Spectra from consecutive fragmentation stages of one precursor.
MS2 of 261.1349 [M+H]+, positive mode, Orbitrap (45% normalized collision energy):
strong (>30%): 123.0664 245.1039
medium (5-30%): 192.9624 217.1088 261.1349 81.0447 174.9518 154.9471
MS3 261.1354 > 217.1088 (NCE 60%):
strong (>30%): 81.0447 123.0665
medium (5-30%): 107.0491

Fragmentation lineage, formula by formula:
C13H17N4O2+ -(C2H4O)-> C11H13N4O+
FORMULA: C13H16N4O2
CLASS: Benzene and substituted derivatives / Methoxybenzenes
NAME: Diaveridine
SMILES: COc1ccc(Cc2cnc(N)nc2N)cc1OC
